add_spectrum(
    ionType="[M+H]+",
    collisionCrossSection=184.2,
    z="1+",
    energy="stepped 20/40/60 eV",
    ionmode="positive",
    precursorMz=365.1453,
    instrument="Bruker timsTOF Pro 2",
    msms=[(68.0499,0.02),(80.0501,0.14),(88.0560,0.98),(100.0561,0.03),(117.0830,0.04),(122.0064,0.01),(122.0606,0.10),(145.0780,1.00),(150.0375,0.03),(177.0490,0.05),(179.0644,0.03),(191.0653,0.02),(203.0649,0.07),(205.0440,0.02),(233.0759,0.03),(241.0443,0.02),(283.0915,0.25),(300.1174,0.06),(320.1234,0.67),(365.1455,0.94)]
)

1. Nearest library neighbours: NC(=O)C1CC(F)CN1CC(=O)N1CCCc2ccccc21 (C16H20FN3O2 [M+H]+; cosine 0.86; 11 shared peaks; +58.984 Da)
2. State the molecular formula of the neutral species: C17H21FN4O2S
3. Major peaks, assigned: 320.1234 C16H19FN3OS+, 145.0780 C6H10FN2O+, 122.0606 C7H8NO+, 117.0830 C5H10FN2+, 88.0560 C4H7FN+
4. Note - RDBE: 9
5. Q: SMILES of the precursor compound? N#Cc1c(NC(=O)CCN2CC(F)CC2C(N)=O)sc2c1CCCC2
